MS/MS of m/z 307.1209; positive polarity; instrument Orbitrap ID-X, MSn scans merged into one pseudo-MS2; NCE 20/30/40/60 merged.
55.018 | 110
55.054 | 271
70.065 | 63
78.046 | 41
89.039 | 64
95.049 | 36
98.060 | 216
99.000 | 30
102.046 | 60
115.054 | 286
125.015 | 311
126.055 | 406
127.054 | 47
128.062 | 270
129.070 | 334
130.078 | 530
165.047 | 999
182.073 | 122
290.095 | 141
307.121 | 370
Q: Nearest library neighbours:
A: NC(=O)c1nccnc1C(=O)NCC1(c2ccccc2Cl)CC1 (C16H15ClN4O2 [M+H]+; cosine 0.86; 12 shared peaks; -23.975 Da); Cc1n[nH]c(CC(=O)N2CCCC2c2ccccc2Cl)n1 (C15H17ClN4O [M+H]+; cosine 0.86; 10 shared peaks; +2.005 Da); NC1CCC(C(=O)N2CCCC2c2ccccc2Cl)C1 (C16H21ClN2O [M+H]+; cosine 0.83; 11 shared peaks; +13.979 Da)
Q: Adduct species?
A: [M+H]+
Q: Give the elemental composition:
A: C16H19ClN2O2
Q: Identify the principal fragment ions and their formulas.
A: 165.047 C10H10Cl+; 130.078 C10H10+; 129.070 C10H9+; 126.055 C6H8NO2+; 125.015 C7H6Cl+
Q: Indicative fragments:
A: 125.015 = chlorobenzyl
Q: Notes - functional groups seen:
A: amide; lactam; benzene ring; pyrrolidine; aryl chloride
Q: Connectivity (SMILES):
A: O=C1CC(C(=O)N2CCCC2c2ccc(Cl)cc2)CCN1
